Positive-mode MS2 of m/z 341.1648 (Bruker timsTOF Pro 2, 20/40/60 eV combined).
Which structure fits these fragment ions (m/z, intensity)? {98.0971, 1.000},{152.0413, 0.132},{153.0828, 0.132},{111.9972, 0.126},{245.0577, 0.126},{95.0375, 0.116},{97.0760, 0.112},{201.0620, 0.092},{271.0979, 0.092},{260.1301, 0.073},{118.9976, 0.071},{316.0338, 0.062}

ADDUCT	[M+H]+
FORMULA	C15H24N4O3S
SMILES	Cc1cnn(CC2CCCCN2C(=O)CN2CCCS2(=O)=O)c1
